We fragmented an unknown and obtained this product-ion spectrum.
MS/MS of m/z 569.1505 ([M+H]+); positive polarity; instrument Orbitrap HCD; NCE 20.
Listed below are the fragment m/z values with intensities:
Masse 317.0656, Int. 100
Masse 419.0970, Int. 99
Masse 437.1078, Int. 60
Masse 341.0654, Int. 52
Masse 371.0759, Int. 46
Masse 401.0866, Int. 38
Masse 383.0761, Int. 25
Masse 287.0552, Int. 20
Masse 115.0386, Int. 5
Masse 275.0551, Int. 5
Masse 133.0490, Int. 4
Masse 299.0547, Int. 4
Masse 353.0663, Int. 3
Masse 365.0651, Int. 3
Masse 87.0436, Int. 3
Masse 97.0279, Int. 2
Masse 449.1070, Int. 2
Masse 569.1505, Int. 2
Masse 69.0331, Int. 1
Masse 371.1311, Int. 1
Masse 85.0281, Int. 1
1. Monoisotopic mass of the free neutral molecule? 568.1428
2. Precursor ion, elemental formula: C25H29O15+
3. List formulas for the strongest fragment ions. 437.1078 C20H21O11+; 419.0970 C20H19O10+; 317.0656 C16H13O7+
4. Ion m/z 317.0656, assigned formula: C16H13O7+
5. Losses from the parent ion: C5H8O4 (an anhydropentose) to 437.1078
6. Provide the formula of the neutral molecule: C25H28O15
7. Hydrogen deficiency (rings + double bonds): 12
8. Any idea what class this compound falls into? Benzopyrans
9. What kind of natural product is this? Shikimates and Phenylpropanoids; Xanthones
10. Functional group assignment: phenol; alcohol; methoxy; benzene ring
11. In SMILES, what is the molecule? COc1cc2c(=O)c3c(O)c(C4OC(CO)C(O)C(O)C4OC4OCC(O)(CO)C4O)c(O)cc3oc2cc1O
12. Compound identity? Polygalaxanthone XI
13. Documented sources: Polygala tenuifolia
